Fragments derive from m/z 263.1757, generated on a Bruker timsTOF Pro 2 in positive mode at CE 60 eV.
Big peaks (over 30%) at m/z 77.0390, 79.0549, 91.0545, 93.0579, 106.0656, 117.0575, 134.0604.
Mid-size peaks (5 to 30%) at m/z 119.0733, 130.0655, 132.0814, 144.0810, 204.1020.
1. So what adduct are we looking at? [M+H]+
2. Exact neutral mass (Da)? 262.1681
3. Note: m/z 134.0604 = C8H8NO+
4. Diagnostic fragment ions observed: 77.0390 = phenyl
5. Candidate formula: C15H22N2O2
6. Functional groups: amide; aniline nitrogen; benzene ring
7. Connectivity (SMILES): Cc1cc(NC2CCOC2)ccc1C(=O)NC(C)C
